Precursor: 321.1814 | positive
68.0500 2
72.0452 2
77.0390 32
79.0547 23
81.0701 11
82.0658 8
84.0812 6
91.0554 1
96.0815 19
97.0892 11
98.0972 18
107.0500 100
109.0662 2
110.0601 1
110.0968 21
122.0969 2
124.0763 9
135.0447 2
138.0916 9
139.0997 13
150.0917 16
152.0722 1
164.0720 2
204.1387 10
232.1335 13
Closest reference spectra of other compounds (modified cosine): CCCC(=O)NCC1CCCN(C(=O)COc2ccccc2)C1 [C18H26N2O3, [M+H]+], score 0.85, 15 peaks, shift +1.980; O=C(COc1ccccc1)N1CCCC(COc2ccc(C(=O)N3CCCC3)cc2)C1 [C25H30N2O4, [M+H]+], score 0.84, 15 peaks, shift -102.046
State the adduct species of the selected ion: [M+H]+
Possible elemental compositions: C17H24N2O4 (+1.6 ppm), C11H25N6O3P (+4.8 ppm), C10H21FN8O3 (+6.4 ppm), C7H23ClF2N10 (-7.0 ppm); 27 CHNOPSFCl formulas within 10 ppm
Identify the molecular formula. C17H24N2O4
Determine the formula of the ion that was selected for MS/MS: C17H25N2O4+
Note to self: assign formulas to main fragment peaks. 107.0500 C7H7O+; 79.0547 C6H7+; 77.0390 C6H5+
Anything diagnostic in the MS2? 77.0390 = phenyl
Annotation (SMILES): CN(CC(=O)O)C1CCCN(C(=O)COc2ccccc2)CC1
Which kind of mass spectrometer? Bruker timsTOF Pro 2
CE: 40 eV
Collision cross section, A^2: 168.9
